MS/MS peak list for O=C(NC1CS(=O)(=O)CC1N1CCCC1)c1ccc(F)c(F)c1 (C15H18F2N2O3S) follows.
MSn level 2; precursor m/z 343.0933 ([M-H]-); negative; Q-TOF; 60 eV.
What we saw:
Minor [up to 5%]: 155.031 [C8H5F2O-] 167.019 182.043 [C9H6F2NO-]. Intermediate [5 to 30%]: 63.963 [O2S-] 73.009 93.015 [C6H2F-]. Dominant [over 30%]: 113.021 [C6H3F2-].
Collision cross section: 176.0
